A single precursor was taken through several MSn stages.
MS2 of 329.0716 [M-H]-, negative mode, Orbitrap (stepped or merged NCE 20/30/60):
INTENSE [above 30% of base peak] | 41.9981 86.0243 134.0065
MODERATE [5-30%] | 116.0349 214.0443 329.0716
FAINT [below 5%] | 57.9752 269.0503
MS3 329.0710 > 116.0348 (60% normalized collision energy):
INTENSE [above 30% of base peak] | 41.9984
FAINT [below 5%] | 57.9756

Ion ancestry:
C15H13N4O3S- -(C11H7N3S)-> C4H6NO3-
1. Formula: C15H14N4O3S
2. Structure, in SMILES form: O=C(NC(CO)CO)c1nccnc1-c1nc2ccccc2s1
